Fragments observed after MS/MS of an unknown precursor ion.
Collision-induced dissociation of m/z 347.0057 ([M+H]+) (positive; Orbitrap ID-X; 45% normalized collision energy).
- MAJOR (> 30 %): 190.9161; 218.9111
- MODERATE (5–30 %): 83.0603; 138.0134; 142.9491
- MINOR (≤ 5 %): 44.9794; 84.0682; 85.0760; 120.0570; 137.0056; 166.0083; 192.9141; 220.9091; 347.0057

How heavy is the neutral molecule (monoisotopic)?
345.9987
Precursor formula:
C12H16BrN2O3S+
Major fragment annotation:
218.9111 C6H4BrO2S+, 190.9161 C5H4BrOS+, 142.9491 C5H4Br+, 138.0134 C7H6OS+, 83.0603 C4H7N2+
Calculated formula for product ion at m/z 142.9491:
C5H4Br+
Determine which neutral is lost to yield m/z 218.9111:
C6H12N2O
State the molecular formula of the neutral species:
C12H15BrN2O3S
Degrees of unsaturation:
6
Moieties:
sulfonamide, benzene ring, aryl bromide
Canonical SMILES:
N1(S(=O)(=O)c2cc(Br)ccc2OCC)CCN=C1C
